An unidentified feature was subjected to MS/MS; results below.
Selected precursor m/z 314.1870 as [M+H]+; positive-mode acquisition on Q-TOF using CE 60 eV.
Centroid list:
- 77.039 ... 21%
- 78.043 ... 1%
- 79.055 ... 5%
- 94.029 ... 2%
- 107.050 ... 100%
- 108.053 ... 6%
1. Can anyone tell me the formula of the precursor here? C18H24N3O2+
2. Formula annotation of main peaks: 107.050 C7H7O+, 79.055 C6H7+, 77.039 C6H5+
3. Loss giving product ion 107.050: C11H17N3O
4. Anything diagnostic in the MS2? 107.050 = hydroxybenzyl, 77.039 = phenyl
5. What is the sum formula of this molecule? C18H23N3O2
6. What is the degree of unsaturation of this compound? 9
7. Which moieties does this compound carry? amide; benzene ring; pyrimidine
8. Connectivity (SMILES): CCOc1ccc(CNC(=O)c2cnc(C(C)C)nc2C)cc1
9. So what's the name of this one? N-[(4-ethoxyphenyl)methyl]-4-methyl-2-(propan-2-yl)pyrimidine-5-carboxamide
